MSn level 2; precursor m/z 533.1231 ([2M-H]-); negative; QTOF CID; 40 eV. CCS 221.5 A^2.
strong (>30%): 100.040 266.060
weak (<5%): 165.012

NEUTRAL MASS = 267.0662
FORMULA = C13H14ClNO3
SMILES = O=C(CCc1ccccc1Cl)NC1(C(=O)O)CC1
